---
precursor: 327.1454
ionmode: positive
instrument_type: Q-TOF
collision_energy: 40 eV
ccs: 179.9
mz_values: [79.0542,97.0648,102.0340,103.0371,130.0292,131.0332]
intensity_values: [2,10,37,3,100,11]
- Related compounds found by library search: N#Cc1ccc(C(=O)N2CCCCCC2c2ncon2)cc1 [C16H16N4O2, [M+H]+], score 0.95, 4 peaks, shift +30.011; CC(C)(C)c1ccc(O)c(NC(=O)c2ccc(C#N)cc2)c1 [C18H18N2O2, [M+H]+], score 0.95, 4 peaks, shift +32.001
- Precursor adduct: [M+H]+
- Possible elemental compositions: C17H18N4O3 (+0.7 ppm), C10H18N10OS (-1.4 ppm), C10H24ClN6O2P (-1.7 ppm), C11H23ClN4O5 (+7.4 ppm); 47 CHNOPSFCl formulas within 10 ppm
- Molecular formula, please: C17H18N4O3
- Precursor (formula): C17H19N4O3+
- Identify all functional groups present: amide, nitrile, benzene ring
- Any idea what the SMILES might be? C1COCCC1C(NC(=O)c1cccc(C#N)c1)c1nc(C)no1
